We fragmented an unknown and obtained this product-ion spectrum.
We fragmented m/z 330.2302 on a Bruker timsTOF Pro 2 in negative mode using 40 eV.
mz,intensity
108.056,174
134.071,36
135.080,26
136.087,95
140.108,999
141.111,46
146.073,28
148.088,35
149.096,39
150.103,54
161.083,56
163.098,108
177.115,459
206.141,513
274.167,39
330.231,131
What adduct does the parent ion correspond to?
[M-H]-
Chemical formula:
C18H29N5O
Tentative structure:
Cc1nnc(C2CN(C)CC23CN(C(=O)CC2CC(C)(C)C2)C3)[nH]1
